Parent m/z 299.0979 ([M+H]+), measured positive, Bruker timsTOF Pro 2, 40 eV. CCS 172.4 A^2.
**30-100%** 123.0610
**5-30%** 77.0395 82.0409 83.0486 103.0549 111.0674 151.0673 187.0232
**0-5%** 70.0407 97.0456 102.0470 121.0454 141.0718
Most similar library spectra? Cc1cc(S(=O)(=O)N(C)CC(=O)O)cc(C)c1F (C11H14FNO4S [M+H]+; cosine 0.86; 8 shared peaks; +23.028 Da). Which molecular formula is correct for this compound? C12H15FN4O2S. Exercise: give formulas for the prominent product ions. 187.0232 C8H8FO2S+; 123.0610 C8H8F+. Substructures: sulfonamide; benzene ring; aryl fluoride. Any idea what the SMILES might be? Fc1c(C)cc(S(=O)(=O)N(C)Cc2nnc[nH]2)cc1C.
